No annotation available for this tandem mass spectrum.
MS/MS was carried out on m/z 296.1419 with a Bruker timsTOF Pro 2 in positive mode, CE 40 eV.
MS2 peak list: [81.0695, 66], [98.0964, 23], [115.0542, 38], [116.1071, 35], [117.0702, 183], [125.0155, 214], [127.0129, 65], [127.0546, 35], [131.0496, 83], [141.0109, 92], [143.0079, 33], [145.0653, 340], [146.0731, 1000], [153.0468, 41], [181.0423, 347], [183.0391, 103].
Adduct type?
[M+H]+
Mass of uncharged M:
295.1339
Annotated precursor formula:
C16H23ClNO2+
Which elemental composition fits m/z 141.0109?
C7H6ClO+
Formula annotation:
C16H22ClNO2
SMILES:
OC1CCC(NC2CCCOc3c(Cl)cccc32)CC1
What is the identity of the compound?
(1s,4s)-4-[(9-chloro-2,3,4,5-tetrahydro-1-benzoxepin-5-yl)amino]cyclohexan-1-ol
